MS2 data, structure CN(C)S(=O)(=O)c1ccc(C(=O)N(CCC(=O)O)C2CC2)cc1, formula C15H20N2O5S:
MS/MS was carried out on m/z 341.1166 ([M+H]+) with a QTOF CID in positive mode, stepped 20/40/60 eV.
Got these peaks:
{70.065, 12}; {77.039, 8}; {92.017, 12}; {112.077, 16}; {120.081, 10}; {148.076, 85}; {212.038, 100}; {323.107, 7}
CCS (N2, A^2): 182.0
